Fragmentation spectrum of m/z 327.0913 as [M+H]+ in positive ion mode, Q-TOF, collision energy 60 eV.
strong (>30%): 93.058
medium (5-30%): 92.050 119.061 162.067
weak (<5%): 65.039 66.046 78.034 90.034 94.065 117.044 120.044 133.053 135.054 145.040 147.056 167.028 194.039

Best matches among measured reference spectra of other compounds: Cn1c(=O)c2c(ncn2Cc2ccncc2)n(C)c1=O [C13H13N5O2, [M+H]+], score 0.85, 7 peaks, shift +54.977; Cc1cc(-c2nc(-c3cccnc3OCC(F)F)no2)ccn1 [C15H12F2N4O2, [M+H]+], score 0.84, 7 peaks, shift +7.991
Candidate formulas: C16H14N4O2S (+0.8 ppm), C21H11FN2O (-4.7 ppm), C9H18ClF3N2O5 (-4.9 ppm); 80 CHNOPSFCl formulas within 10 ppm
Write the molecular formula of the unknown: C16H14N4O2S
Identify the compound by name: N-[3-(4-methoxyphenyl)-1,2,4-thiadiazol-5-yl]-6-methylpyridine-3-carboxamide
What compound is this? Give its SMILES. COc1ccc(-c2nsc(NC(=O)c3ccc(C)nc3)n2)cc1
